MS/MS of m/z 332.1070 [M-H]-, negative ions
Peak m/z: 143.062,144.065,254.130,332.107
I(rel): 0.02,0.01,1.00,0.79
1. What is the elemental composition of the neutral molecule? C16H19N3O3S
2. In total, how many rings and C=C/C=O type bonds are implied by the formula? 9
3. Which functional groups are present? amide, sulfonamide, benzene ring, pyridine, piperidine
4. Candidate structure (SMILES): CS(=O)(=O)N1CCCC(C(=O)Nc2cnc3ccccc3c2)C1
5. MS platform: Bruker timsTOF Pro 2
6. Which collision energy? 20 eV
7. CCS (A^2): 189.0
